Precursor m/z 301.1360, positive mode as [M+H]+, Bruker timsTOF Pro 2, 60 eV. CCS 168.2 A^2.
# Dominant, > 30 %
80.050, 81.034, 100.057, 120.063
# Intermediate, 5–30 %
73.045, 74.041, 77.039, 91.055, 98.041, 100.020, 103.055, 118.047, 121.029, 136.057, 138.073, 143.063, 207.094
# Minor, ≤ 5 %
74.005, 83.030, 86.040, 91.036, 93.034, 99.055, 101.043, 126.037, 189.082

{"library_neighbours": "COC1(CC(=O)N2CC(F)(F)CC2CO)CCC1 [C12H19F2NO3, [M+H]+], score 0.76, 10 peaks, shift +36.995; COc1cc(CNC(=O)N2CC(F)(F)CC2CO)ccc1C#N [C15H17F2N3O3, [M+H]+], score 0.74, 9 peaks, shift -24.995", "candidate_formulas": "C14H18F2N2O3 (+0.6 ppm), C7H18F2N8OS (-1.7 ppm), C8H19F2N6O2P (+4.0 ppm), C12H23F2O4P (-4.9 ppm); 38 CHNOPSFCl formulas within 10 ppm", "formula": "C14H18F2N2O3", "fragments": "207.094 C8H13F2N2O2+; 138.073 C5H10F2NO+; 120.063 C5H8F2N+; 103.055 C5H8FO+; 100.057 C5H7FN+; 91.055 C4H8FO+; 77.039 C6H5+; 74.041 C3H5FN+", "rdbe": "6", "smiles": "C(COc1ccccc1)NC(=O)N1CC(F)(F)CC1CO", "name": "4,4-difluoro-2-(hydroxymethyl)-N-(2-phenoxyethyl)pyrrolidine-1-carboxamide"}
